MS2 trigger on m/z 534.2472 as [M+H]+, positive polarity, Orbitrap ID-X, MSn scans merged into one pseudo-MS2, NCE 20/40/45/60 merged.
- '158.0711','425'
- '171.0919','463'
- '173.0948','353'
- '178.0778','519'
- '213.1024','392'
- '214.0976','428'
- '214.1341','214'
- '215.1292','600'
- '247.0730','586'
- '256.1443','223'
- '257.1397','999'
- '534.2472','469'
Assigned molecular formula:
C30H30F3N5O
What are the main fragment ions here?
257.1397 C14H17N4O+; 215.1292 C12H15N4+; 213.1024 C13H13N2O+
Canonical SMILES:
CNC(=O)CCc1cc(-c2ccc(-c3ccc(C(F)(F)F)cc3)cc2)nn1-c1ccc(N2CCNCC2)cc1
Common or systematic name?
ILK-IN-2
